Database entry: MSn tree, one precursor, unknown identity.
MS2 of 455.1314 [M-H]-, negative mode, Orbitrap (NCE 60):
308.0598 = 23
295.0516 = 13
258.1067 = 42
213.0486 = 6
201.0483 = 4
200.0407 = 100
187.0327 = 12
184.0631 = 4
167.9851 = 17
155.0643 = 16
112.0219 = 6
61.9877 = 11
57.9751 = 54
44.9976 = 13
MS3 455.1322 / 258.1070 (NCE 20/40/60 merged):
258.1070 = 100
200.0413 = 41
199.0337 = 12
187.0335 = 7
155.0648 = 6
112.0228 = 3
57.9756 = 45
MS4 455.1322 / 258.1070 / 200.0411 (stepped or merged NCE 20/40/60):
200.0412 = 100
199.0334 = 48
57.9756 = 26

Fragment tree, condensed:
C23H24ClN4O2S-, minus C9H8ClNO2 gives C14H16N3S-, minus C3H8N gives C11H8N2S-
Which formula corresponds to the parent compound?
C23H25ClN4O2S
SMILES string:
COc1ccc(NC(=O)CSC2=NC3(CCN(C)CC3)N=C2c2ccccc2)cc1Cl
